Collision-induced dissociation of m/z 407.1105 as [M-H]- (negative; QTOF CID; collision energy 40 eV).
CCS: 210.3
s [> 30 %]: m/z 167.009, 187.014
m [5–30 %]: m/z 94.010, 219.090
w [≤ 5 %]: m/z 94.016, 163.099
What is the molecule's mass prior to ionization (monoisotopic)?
408.1180
Can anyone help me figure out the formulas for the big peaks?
219.090 C10H11N4O2-, 187.014 C7H5F2N2S-, 167.009 C7H4FN2S-, 163.099 C8H11N4-
What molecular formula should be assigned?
C17H18F2N6O2S
How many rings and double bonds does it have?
11
Substructures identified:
amide; lactam; thiophene; pyrazole
Translate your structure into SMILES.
n1c(C(F)F)c2cc(C(=O)NC3CCN(c4cc(C)nn4C)C3=O)sc2n1C
